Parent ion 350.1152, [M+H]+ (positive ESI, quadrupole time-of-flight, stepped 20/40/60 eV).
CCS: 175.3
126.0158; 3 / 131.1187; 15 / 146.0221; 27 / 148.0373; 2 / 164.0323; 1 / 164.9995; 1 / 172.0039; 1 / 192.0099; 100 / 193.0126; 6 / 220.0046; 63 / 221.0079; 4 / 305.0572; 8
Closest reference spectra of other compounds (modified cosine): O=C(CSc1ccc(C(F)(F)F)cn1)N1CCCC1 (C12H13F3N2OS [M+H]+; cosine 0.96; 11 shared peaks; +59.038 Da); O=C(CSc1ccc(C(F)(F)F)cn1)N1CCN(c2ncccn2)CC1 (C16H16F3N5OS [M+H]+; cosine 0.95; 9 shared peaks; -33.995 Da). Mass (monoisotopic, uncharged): 349.1072. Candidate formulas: C13H17F2N3O6 (-1.8 ppm), C14H18F3N3O2S (+2.1 ppm), C14H21F2N3OS2 (-4.3 ppm), C20H16FN3S (+8.7 ppm); 89 CHNOPSFCl formulas within 10 ppm. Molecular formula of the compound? C14H18F3N3O2S. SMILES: CCNC(=O)CN(CC)C(=O)CSc1ccc(C(F)(F)F)cn1.
